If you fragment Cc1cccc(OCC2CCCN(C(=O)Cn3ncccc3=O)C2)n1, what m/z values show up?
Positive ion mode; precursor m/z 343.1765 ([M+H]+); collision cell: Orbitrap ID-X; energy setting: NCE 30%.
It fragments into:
(97.0395,26) (98.0963,313) (109.0396,29) (137.0344,999) (207.1493,28) (234.1239,174)
